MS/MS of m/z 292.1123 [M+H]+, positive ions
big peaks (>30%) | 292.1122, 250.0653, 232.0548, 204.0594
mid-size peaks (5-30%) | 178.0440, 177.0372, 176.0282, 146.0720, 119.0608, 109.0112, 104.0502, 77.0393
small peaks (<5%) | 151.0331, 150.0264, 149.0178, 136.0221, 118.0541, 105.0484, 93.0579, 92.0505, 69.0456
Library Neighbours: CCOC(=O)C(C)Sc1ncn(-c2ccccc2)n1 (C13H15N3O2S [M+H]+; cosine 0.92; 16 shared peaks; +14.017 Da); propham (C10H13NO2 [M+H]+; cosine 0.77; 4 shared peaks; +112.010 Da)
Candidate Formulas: C14H17N3O2S (+3.0 ppm), C8H19F2N3O4S (-4.8 ppm), C11H21ClF3NS (+5.1 ppm); 35 CHNOPSFCl formulas within 10 ppm
Formula: C14H17N3O2S
Precursor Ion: C14H18N3O2S+
Fragments: 250.0653 C11H12N3O2S+, 232.0548 C11H10N3OS+, 204.0594 C10H10N3S+, 178.0440 C8H8N3S+, 176.0282 C8H6N3S+, 146.0720 C8H8N3+, 77.0393 C6H5+
Diagnostic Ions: 77.0393 = phenyl
Rdbe: 8
Smiles: c1(SC(C)C(=O)OCCC)ncn(-c2ccccc2)n1
Instrument: Bruker timsTOF Pro 2
Collision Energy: stepped 20/40/60 eV
Ccs: 167.6
